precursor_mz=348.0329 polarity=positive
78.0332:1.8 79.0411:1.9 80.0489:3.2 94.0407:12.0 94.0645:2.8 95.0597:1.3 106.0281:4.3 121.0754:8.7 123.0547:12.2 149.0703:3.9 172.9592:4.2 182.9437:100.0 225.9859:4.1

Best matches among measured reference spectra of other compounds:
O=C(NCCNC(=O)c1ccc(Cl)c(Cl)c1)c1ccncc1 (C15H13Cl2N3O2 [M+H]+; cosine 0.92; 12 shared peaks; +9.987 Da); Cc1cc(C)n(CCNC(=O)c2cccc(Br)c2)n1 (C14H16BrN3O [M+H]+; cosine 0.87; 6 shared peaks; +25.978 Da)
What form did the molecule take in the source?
[M+H]+
MolecularFormula:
C15H14BrN3O2
Structure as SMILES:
O=C(NCCNC(=O)c1ccccc1Br)c1ccncc1
Instrument:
Orbitrap ID-X
CE:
60% (normalized)
